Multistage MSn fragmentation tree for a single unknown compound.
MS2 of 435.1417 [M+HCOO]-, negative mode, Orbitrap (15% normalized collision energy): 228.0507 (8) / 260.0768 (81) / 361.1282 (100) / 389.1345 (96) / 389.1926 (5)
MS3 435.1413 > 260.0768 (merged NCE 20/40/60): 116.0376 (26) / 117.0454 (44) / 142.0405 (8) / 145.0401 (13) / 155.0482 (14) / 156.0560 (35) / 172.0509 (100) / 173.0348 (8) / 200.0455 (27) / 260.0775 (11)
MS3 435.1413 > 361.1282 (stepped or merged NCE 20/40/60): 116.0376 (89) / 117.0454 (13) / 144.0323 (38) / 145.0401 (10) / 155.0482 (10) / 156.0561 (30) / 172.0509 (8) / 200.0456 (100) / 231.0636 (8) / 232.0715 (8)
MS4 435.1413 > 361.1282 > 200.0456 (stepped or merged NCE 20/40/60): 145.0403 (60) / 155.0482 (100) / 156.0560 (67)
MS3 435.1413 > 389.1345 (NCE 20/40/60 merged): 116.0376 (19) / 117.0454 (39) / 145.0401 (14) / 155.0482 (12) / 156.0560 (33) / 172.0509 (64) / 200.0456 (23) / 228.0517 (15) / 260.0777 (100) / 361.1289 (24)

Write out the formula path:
C21H19N6O5- -(C10H9NO2)-> C11H10N5O3-
C21H19N6O5- -(CH2O2)-> C20H17N6O3-
Formula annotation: C20H18N6O3
Which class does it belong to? Benzenoids / Benzene and substituted derivatives
Elucidated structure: COC(=O)C(Cc1c[nH]c2ccccc12)NC(=O)c1ccc(-n2cnnn2)cc1
